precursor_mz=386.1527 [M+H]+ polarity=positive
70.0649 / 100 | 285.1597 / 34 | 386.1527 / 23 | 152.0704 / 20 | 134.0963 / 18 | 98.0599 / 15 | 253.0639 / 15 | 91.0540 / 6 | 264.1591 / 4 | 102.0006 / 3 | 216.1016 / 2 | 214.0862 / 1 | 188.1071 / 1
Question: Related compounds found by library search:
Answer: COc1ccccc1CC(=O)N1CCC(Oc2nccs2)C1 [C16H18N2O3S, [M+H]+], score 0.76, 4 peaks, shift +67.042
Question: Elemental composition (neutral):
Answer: C20H23N3O3S
Question: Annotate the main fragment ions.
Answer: 285.1597 C17H21N2O2+; 253.0639 C11H13N2O3S+; 152.0704 C8H10NO2+; 134.0963 C9H12N+; 102.0006 C3H4NOS+; 98.0599 C5H8NO+; 91.0540 C7H7+; 70.0649 C4H8N+
Question: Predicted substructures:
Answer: amide; lactam; benzene ring; pyrrolidine; thiazole
Question: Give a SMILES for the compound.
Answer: Cc1ccc(N2CC(C(=O)N3CCC(Oc4nccs4)C3)CC2=O)cc1C
Question: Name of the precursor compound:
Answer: 1-(3,4-dimethylphenyl)-4-[3-(1,3-thiazol-2-yloxy)pyrrolidine-1-carbonyl]pyrrolidin-2-one
Question: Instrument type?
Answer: Orbitrap ID-X
Question: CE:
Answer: 20% (normalized)
